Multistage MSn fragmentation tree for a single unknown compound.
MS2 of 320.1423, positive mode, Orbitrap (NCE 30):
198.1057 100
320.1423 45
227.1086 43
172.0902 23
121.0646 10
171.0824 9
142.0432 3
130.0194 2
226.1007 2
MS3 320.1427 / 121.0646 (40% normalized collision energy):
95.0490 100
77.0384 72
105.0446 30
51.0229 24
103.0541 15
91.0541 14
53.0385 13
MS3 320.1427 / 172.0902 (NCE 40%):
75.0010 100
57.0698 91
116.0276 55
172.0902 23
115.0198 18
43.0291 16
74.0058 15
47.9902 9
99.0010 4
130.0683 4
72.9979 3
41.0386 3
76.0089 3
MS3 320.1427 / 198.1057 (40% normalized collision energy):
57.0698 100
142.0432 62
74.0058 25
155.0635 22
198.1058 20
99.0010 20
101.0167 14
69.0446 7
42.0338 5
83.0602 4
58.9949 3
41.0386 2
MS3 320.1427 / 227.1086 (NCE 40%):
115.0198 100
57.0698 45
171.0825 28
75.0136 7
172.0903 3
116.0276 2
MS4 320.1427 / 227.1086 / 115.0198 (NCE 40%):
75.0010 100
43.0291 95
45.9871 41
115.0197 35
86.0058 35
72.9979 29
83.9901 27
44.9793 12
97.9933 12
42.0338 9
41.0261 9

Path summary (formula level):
C16H22N3O2S+, minus C8H13N3OS gives C8H9O+
C16H22N3O2S+, minus C9H8O2 gives C7H14N3S+
C16H22N3O2S+, minus C7H6O2 gives C9H16N3S+
C16H22N3O2S+, minus C6H5O gives C10H17N3OS+, minus C7H12O gives C3H5N3S+
Adduct: [M+H]+
Formula: C16H21N3O2S
Smiles: c1ccc(OC(C)C(=O)Nc2nnc(CC(C)(C)C)s2)cc1
